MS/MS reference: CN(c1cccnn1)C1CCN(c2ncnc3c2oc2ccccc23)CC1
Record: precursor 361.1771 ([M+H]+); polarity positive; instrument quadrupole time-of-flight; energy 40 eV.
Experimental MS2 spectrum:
110.071,40
169.040,26
176.119,21
198.067,1000
224.083,170
250.099,43
252.114,345
Ion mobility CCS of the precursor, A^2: 179.0
